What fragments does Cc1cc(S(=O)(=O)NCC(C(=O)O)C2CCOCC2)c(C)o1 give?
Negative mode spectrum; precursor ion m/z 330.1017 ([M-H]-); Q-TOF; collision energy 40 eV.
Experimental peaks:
61.9715 6 NOS-
63.9631 2 O2S-
79.9815 100 H2NO2S-
143.0731 3 C7H11O3-
174.0231 71 C6H8NO3S-
